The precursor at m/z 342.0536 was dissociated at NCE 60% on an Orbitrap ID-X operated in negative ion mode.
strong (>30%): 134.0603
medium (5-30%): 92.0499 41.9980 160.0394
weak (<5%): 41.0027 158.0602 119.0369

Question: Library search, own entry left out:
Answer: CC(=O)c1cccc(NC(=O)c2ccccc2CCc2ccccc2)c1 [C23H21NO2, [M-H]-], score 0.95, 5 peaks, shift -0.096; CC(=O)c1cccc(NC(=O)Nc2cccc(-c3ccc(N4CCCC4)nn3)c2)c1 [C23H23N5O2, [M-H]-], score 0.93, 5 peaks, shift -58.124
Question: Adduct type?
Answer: [M-H]-
Question: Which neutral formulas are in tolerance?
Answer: C16H16ClF2NOS (-0.1 ppm), C17H14NO5P (-0.2 ppm), C18H14ClNO4 (-0.8 ppm), C9H15F6N3S2 (-0.8 ppm), C10H16Cl2FN5O3 (-1.6 ppm); 48 CHNOPSFCl formulas within 5 ppm
Question: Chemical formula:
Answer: C18H14ClNO4
Question: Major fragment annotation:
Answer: 92.0499 C6H6N-, 41.9980 CNO-
Question: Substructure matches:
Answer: lactone, amide, ketone, benzene ring, aryl chloride
Question: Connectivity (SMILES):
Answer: CC(=O)c1ccc(NC(=O)C2Cc3ccc(Cl)cc3C(=O)O2)cc1
